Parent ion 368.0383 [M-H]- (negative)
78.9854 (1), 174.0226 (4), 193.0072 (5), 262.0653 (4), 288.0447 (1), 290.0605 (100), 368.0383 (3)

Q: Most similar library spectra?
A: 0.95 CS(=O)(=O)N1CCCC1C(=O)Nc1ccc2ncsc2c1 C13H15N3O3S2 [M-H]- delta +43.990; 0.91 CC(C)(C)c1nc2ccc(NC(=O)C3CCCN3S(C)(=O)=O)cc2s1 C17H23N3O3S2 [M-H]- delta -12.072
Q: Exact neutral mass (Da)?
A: 369.0453
Q: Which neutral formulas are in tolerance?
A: C14H15N3O5S2 (+0.7 ppm), C10H19F3NO4PS2 (+2.9 ppm), C13H20ClNO5S2 (-4.2 ppm); 77 CHNOPSFCl formulas within 5 ppm
Q: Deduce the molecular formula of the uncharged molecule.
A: C14H15N3O5S2
Q: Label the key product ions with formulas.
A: 290.0605 C13H12N3O3S-; 262.0653 C12H12N3O2S-; 193.0072 C8H5N2O2S-; 174.0226 C6H8NO3S-
Q: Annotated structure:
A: CS(=O)(=O)N1CCCC1C(=O)Nc1nc2cc3c(cc2s1)OCO3
Q: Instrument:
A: Orbitrap ID-X
Q: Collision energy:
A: NCE 30
